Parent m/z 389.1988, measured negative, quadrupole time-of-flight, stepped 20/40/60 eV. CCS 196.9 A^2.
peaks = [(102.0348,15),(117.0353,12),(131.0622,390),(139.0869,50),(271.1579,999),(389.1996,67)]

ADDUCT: [M-H]-
CANDIDATE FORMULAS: C23H26N4O2 (+1.3 ppm), C11H29F2N8O3P (-1.9 ppm), C16H23FN10O (+5.2 ppm), C23H31FO2S (+8.2 ppm); 76 CHNOPSFCl formulas within 10 ppm
FORMULA: C23H26N4O2
SMILES: O=C(Cc1ccccc1)N1CCCC1C(=O)NC(C)c1nc2ccccc2n1C
